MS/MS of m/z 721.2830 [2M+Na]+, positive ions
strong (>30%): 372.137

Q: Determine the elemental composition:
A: C17H23N3O3S
Q: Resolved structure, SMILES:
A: n1(C)cc(C2OCCCC2CNS(=O)(=O)c2ccccc2C)cn1
Q: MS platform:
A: Bruker timsTOF Pro 2
Q: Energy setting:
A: 20/40/60 eV combined
Q: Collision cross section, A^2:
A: 264.3
